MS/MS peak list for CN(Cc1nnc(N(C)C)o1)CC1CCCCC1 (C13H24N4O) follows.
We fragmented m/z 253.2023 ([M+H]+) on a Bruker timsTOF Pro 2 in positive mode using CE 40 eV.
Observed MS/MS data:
mz,intensity
72.045,20
97.102,27
126.067,19
140.144,100
Ion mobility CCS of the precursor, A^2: 165.7
